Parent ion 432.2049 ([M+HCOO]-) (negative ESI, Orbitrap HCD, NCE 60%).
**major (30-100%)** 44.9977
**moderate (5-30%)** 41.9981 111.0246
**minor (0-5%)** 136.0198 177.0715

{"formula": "C20H26FN5O2", "fragments": "111.0246 C6H4FO-; 41.9981 CNO-", "diagnostic_ions": "41.9981 = cyanate", "groups": "urea, benzene ring, piperidine, aryl fluoride", "smiles": "CC1(C)CC(NC(=O)N2CCC(Cn3ccnn3)CC2)c2ccc(F)cc2O1"}
